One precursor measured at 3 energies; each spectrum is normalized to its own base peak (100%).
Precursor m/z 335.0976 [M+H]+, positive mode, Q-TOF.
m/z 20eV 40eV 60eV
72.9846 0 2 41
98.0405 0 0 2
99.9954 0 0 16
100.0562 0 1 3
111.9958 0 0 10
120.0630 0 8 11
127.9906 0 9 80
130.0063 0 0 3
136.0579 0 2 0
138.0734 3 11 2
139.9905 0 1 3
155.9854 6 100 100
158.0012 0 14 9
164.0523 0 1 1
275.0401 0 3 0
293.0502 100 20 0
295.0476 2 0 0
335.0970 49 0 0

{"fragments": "293.0502 C11H12ClF2N2O3+, 138.0734 C5H10F2NO+, 120.0630 C5H8F2N+", "formula": "C14H17ClF2N2O3", "name": "1-[5-chloro-6-(propan-2-yloxy)pyridine-3-carbonyl]-3-(difluoromethyl)pyrrolidin-3-ol", "smiles": "CC(C)Oc1ncc(C(=O)N2CCC(O)(C(F)F)C2)cc1Cl"}
